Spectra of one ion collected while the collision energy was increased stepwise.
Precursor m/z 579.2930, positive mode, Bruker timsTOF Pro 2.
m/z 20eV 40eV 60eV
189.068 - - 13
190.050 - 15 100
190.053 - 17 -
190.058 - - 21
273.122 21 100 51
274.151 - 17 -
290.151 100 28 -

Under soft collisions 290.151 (C15H20N3O3+) leads; under hard collisions 190.050 (C10H8NO3+) leads.
adduct	[2M+H]+
fragments	290.151 C15H20N3O3+, 273.122 C15H17N2O3+, 190.053 C13H6N2+, 190.050 C10H8NO3+
formula	C15H19N3O3
smiles	NCC(NC(=O)c1ccc(N2CCOC2=O)cc1)C1CC1
